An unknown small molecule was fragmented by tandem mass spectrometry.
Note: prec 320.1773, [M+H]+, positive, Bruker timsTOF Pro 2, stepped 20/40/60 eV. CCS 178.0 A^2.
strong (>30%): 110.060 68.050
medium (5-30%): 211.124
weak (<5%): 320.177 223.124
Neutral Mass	319.1696
Formula	C17H22FN3O2
Groups	amide; tertiary amine; benzene ring; aryl fluoride
Smiles	Cc1ccc(F)cc1NC(=O)C(C)N(C)Cc1c(C)noc1C
